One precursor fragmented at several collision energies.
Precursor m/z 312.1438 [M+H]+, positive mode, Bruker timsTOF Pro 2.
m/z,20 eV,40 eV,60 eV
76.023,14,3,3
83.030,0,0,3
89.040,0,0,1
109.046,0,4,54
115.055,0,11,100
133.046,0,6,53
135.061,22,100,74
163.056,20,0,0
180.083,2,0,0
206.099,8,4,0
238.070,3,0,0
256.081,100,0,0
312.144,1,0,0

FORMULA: C16H22FNO2S
NAME: 1-(4-fluorophenyl)-N-[2-(2-methylpropane-2-sulfinyl)ethyl]cyclopropane-1-carboxamide
SMILES: CC(C)(C)S(=O)CCNC(=O)C1(c2ccc(F)cc2)CC1
